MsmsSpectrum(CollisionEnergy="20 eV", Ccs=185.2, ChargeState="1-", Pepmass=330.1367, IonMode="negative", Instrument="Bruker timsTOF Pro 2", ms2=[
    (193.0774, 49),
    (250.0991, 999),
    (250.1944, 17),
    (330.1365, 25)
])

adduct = [M-H]-
formula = C19H17N5O
smiles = CN(Cc1c[nH]cn1)C(=O)c1cc(-c2ccc3ccccc3c2)[nH]n1
